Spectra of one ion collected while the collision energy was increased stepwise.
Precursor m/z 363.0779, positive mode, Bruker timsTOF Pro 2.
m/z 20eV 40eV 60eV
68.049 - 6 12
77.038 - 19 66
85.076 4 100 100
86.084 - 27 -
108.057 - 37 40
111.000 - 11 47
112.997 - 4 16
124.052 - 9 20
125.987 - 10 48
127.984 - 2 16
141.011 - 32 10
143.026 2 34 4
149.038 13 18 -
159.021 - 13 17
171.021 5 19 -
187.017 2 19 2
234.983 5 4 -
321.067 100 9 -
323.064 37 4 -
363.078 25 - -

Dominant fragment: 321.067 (C12H18ClN2O4S+) at low energy, 85.076 (C4H9N2+) at high energy.
Adduct: [M+H]+
Fragments: 321.067 C12H18ClN2O4S+, 171.021 C8H8ClO2+, 159.021 C7H8ClO2+, 149.038 C4H9N2O2S+, 143.026 C7H8ClO+, 141.011 C7H6ClO+, 111.000 C6H4Cl+, 86.084 C4H10N2+
Formula: C14H19ClN2O5S
Smiles: COc1cc(S(=O)(=O)N2CCN(C(C)=O)CC2)c(OC)cc1Cl
